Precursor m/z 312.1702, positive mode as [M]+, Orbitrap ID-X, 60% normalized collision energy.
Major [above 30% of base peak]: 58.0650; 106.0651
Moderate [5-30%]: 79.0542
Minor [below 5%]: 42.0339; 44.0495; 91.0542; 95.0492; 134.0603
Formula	C18H22N3O2+
Smiles	C[N+](C)(CC(=O)Nc1ccccc1)CC(=O)Nc1ccccc1
Name	Carcainium
